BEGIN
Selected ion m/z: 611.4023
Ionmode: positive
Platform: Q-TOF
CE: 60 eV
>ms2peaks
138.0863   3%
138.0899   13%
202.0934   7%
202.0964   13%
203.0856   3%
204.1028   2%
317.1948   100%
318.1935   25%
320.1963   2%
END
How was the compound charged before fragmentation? [2M+Na]+
So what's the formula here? C15H26N4O2
Exercise: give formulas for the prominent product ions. 317.1948 C15H26N4NaO2+; 202.0964 C11H12N3O+; 138.0899 C6H13NNaO+
What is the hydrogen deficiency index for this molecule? 5
Identify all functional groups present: alcohol; urea; pyrazole
Any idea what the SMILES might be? CCC(C)n1nc(NC(=O)N2CC(C(C)(C)O)C2)cc1C
